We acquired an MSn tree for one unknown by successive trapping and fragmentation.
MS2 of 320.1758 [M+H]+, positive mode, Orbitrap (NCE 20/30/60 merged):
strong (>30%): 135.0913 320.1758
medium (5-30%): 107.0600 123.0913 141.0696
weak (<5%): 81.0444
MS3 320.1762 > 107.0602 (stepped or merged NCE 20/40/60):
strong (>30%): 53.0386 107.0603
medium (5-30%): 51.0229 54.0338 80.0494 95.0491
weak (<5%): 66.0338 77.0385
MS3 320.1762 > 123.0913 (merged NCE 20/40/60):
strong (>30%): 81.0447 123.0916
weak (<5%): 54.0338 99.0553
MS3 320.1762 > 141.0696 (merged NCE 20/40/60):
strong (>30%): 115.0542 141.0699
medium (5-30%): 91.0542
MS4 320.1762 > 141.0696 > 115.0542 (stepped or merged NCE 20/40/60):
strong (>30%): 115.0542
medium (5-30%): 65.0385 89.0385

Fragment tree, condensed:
C20H22N3O+ -(C14H15NO)-> C6H7N2+
C20H22N3O+ -(C13H11NO)-> C7H11N2+
C20H22N3O+ -(C9H13N3O)-> C11H9+ -(C2H2)-> C9H7+
Neutral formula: C20H21N3O
SMILES: O=C(Cc1cccc2ccccc12)NCc1cnn2c1CCCC2
